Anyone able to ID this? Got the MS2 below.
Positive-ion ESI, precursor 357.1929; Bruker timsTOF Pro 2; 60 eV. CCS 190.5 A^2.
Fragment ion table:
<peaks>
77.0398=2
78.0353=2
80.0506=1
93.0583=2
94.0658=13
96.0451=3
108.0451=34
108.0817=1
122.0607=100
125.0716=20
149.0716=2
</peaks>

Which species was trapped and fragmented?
[M+H]+
Write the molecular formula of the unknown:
C19H24N4O3
Structure, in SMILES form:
CC(=O)NCc1cc(OC2CCN(C(=O)c3ccc(C)n3C)C2)ccn1
